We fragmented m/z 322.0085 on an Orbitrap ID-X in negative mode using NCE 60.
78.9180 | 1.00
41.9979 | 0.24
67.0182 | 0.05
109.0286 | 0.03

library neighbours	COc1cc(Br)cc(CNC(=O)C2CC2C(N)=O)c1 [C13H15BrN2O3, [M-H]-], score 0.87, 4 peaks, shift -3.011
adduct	[M-H]-
formula	C14H14BrNO3
fragments	41.9979 CNO-
diagnostic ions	41.9979 = cyanate
smiles	O=C(NCCC(O)c1ccoc1)c1cccc(Br)c1
